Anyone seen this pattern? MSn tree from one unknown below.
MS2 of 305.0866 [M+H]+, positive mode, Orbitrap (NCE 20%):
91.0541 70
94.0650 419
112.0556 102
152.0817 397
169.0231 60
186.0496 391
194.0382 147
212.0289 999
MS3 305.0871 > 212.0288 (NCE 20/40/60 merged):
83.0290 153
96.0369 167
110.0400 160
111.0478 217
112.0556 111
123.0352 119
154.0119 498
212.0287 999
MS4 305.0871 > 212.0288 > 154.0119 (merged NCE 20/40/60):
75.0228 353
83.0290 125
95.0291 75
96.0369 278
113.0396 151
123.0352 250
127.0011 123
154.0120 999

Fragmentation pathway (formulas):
C14H14FN4OS+ -(C6H7N)-> C8H7FN3OS+ -(CH2N2O)-> C7H5FNS+
Predicted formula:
C14H13FN4OS
Identity:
2-{[(4-fluorophenyl)amino]carbonothioyl}-N-phenylhydrazinecarboxamide
SMILES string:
N(NC(=O)Nc1ccccc1)C(=S)Nc1ccc(F)cc1
